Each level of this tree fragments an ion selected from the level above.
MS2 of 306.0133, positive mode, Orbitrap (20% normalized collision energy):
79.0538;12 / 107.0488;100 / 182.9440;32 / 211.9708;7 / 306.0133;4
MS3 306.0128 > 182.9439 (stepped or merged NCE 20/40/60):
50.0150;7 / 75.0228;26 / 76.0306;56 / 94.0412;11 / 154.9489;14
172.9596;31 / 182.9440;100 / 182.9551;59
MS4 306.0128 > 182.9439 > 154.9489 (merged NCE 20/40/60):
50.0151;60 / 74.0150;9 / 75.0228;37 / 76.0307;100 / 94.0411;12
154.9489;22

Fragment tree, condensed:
C14H13BrNO2+ -(C7H9NO)-> C7H4BrO+ -(CO)-> C6H4Br+
adduct	[M+H-H2O]+
formula	C14H14BrNO3
smiles	c1ccc(C(=O)NCCC(O)c2ccoc2)cc1Br
